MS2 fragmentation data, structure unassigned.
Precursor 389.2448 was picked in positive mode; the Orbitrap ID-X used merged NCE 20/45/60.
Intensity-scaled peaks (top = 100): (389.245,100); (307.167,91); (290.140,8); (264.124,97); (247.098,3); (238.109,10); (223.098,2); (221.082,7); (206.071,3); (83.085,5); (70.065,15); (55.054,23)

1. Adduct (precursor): [M+H]+
2. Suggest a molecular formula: C23H28N6
3. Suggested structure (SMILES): c1(NC2CCCCC2)cc(-c2cc3cnccc3c(N3CCNCC3)n2)ccn1
